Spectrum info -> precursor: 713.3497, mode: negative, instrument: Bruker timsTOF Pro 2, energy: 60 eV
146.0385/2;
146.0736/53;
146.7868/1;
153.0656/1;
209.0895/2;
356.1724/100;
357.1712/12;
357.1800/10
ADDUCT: [2M-H]-
FORMULA: C18H23N5O3
GROUPS: amide, lactam, pyrazole, pyrimidine
SMILES: Cc1cc2ncc(C(=O)NC3CCC(=O)NC3C3CCCO3)c(C)n2n1
